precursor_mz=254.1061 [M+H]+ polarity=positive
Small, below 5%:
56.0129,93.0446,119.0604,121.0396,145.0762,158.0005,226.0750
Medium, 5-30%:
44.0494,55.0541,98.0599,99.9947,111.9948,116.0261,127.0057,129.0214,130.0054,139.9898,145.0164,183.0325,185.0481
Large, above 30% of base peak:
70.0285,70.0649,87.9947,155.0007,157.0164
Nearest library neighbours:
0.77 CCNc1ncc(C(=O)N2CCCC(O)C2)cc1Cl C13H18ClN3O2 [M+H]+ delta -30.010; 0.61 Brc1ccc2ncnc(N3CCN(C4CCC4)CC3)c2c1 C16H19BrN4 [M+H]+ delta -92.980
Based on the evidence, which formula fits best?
C12H16ClN3O
Q: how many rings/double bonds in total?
6
Functional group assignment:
amide, pyridine, pyrrolidine, aryl chloride
Structure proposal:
CCNc1ncc(C(=O)N2CCCC2)cc1Cl
Which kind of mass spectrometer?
Orbitrap ID-X
Which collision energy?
NCE 60
